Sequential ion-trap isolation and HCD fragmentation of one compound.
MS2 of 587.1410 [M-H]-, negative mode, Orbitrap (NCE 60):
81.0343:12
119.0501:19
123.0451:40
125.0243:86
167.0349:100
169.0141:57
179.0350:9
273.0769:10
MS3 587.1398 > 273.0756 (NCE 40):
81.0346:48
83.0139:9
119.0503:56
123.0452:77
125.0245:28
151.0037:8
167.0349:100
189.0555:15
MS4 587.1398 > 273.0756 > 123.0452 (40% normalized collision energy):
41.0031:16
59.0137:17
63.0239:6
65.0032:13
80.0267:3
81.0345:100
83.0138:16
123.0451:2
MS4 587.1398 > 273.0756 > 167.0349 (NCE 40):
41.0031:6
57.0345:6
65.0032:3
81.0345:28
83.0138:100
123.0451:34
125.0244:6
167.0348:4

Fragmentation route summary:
C28H27O14- -(C13H14O9)-> C15H13O5- -(C8H6O3)-> C7H7O2-
C28H27O14- -(C13H14O9)-> C15H13O5- -(C7H6O)-> C8H7O4-
Empirical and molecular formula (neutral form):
C28H28O14
Q: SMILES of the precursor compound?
O=C(OCC1OC(Oc2cc(O)c(C(=O)CCc3ccc(O)cc3)c(O)c2)C(O)C(O)C1O)c1cc(O)c(O)c(O)c1
